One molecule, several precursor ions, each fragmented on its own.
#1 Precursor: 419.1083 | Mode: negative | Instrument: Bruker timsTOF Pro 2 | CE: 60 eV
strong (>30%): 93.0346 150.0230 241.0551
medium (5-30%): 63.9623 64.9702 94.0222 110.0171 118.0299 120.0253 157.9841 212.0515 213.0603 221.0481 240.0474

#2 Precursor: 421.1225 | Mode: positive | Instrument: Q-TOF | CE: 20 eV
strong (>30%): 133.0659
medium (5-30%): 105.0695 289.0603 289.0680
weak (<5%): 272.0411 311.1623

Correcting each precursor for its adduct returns 420.1156 from 419.1083 as [M-H]-; 420.1152 from 421.1225 as [M+H]+.
formula	C20H21FN2O5S
fragments	from the [M+H]+ precursor, 272.0411 C11H11FNO4S+, 105.0695 C8H9+
smiles	O=C(NC1CCOc2ccccc21)c1ccc(F)c(S(=O)(=O)N2CCOCC2)c1
